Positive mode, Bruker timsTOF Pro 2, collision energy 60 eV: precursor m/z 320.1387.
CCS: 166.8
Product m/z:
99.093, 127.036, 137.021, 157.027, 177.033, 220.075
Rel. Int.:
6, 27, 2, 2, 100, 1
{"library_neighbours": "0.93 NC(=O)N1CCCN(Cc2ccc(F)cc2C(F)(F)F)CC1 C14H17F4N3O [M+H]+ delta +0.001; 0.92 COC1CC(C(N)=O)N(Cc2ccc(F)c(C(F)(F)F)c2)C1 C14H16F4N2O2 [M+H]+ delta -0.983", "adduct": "[M+H]+", "candidate_formulas": "C14H17F4N3O (+2.0 ppm), C11H19ClFN7O (-2.9 ppm), C13H23Cl2N5 (-5.1 ppm), C11H24ClF2N3OS (+5.5 ppm); 42 CHNOPSFCl formulas within 10 ppm", "formula": "C14H17F4N3O", "rdbe": "6", "smiles": "NC(=O)N1CCCN(Cc2cc(F)cc(C(F)(F)F)c2)CC1"}
